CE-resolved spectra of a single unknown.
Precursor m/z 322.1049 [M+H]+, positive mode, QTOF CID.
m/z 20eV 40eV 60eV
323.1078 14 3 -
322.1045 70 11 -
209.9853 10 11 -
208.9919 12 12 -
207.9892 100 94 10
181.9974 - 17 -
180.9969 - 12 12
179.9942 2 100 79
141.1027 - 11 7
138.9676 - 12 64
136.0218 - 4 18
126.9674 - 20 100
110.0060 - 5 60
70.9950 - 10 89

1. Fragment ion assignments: 207.9892 C9H6NOS2+, 181.9974 C7H6N2S2+, 179.9942 C8H6NS2+, 141.1027 C7H13N2O+, 110.0060 C5H4NS+
2. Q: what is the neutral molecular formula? C15H19N3OS2
3. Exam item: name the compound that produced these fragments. 2,4-dimethyl-1-[4-methyl-2-(thiophen-3-yl)-1,3-thiazole-5-carbonyl]piperazine
4. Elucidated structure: Cc1nc(-c2ccsc2)sc1C(=O)N1CCN(C)CC1C
